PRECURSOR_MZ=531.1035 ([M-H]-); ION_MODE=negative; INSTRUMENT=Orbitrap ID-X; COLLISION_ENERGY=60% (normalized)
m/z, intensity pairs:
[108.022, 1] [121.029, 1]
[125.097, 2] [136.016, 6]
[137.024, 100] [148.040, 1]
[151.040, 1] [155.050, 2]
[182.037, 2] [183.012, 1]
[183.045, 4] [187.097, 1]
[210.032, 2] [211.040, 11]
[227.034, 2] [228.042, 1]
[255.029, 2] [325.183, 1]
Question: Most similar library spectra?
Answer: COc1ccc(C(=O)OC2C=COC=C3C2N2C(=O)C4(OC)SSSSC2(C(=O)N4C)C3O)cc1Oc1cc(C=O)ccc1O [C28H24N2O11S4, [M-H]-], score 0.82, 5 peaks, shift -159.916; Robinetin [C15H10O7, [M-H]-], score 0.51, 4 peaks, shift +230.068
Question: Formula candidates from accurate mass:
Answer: C13H31ClFN6O7PS2 (+0.4 ppm), C27H20N2O10 (-1.9 ppm), C19H26ClF4N4O3PS (+3.7 ppm); 332 CHNOPSFCl formulas within 5 ppm
Question: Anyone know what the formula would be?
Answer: C27H20N2O10
Question: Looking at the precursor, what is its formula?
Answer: C27H19N2O10-
Question: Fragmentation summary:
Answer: 211.040 C13H7O3-, 137.024 C7H5O3-, 136.016 C7H4O3-
Question: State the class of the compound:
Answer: Benzene and substituted derivatives / Diphenylethers
Question: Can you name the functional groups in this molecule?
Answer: ester, lactam, imide, aldehyde, phenol, methoxy, benzene ring
Question: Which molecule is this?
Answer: Dethiosecoemestrin
Question: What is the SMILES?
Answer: COc1ccc(C(=O)OC2C=COC=C3C=C4C(=O)N(C)C(=O)C(=O)N4C32)cc1Oc1cc(C=O)ccc1O
Question: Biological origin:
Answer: Aspergillus striatus, Aspergillus foveolatus
